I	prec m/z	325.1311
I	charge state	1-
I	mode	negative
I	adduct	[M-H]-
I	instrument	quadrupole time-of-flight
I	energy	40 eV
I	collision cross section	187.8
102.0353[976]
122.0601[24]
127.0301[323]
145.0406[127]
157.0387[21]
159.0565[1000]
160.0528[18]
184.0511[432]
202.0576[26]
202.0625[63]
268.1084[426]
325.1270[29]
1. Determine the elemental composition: C17H18N4O3
2. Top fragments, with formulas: 268.1084 C15H14N3O2-; 184.0511 C10H6N3O-; 159.0565 C9H7N2O-; 127.0301 C8H3N2-; 102.0353 C7H4N-
3. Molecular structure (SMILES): Cc1nnc(-c2cccc(C(=O)NC3CC(=O)N(C4CC4)C3)c2)o1
4. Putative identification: N-(1-cyclopropyl-5-oxopyrrolidin-3-yl)-3-(5-methyl-1,3,4-oxadiazol-2-yl)benzamide
